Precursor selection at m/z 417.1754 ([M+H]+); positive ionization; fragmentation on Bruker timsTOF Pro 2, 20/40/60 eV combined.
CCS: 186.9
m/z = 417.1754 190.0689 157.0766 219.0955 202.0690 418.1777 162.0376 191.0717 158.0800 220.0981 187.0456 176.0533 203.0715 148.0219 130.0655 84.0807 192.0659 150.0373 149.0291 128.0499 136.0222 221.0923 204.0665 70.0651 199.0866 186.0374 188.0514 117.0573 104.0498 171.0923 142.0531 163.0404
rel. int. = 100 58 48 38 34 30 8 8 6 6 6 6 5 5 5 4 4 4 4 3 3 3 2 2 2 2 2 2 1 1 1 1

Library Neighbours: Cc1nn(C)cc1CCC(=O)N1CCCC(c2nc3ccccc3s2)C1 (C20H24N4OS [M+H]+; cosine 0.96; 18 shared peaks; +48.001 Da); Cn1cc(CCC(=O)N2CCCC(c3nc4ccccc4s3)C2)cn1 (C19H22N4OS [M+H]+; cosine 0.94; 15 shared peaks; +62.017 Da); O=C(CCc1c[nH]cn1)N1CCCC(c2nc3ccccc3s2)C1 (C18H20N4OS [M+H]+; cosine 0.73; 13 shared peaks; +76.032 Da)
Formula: C24H24N4OS
Fragments: 219.0955 C12H15N2S+; 202.0690 C12H12NS+; 190.0689 C11H12NS+; 162.0376 C9H8NS+; 157.0766 C10H9N2+
Smiles: O=C(CCc1cnn(-c2ccccc2)c1)N1CCCC(c2nc3ccccc3s2)C1
